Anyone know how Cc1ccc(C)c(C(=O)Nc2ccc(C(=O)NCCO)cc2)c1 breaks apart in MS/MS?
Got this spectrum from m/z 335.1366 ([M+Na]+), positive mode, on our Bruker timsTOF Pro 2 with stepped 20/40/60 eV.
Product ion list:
small at m/z 173.0582.
medium at m/z 92.0492 [C6H6N+].
large at m/z 120.0448 [C7H6NO+], 163.0871 [C9H11N2O+], 185.0690 [C9H10N2NaO+], 335.1361 [C18H20N2NaO3+].
Ion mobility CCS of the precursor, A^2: 190.5
